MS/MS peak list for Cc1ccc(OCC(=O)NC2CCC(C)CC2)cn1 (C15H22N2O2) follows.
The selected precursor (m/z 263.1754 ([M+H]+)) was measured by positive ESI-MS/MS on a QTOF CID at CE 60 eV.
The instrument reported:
110.0605:100.0
94.0291:9.1
92.0499:3.3
82.0649:12.4
80.0495:4.8
67.0418:7.5
CCS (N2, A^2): 171.0
